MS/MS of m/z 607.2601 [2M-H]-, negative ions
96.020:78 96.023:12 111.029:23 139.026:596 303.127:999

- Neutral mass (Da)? 304.1336
- What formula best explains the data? C15H17FN4O2
- Product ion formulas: 139.026 C4H3N4O2-; 96.020 C3H2N3O-
- Which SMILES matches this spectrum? O=C(NCc1n[nH]c(=O)[nH]1)C1(c2ccc(F)cc2)CCCC1
- Instrument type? Bruker timsTOF Pro 2
- Collision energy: 60 eV
- CCS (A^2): 234.7
